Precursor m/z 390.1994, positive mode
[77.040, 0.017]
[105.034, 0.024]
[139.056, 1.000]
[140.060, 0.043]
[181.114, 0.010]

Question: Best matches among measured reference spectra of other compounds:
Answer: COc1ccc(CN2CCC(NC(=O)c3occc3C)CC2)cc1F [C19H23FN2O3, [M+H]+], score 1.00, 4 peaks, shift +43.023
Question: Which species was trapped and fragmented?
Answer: [M+H]+
Question: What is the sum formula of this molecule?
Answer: C21H25F2N3O2
Question: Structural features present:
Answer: amide, methoxy, secondary amine, aniline nitrogen, benzene ring, piperazine, aryl fluoride
Question: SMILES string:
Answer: COc1ccc(CNCCC(=O)N2CCN(c3ccc(F)cc3)CC2)cc1F
Question: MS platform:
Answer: Bruker timsTOF Pro 2
Question: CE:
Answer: 40 eV
Question: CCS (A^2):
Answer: 200.4
